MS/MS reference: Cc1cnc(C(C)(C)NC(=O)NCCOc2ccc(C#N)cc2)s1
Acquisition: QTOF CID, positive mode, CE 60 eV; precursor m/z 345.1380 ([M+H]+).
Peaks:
m/z 73.011,39 | 75.007,2 | 100.022,19 (C4H6NS+) | 112.022,7 | 140.053,100 (C7H10NS+) | 142.049,5
CCS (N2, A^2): 174.9
